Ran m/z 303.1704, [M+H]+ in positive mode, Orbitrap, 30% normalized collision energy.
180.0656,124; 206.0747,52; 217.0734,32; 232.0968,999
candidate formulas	C8H24FN6O3P (-0.1 ppm), C17H22N2O3 (+0.3 ppm), C9H24ClFN6O2 (-0.7 ppm), C15H24F2N2S (+1.0 ppm), C14H23FN2O4 (-3.5 ppm); 12 CHNOPSFCl formulas within 5 ppm
formula	C17H22N2O3
fragments	232.0968 C13H14NO3+; 217.0734 C12H11NO3+
groups	methoxy, tertiary amine, benzene ring, pyridine, pyrrolidine
smiles	COc1ccc(OC)c2c(=O)c(CN3CCCC3)c(C)[nH]c12
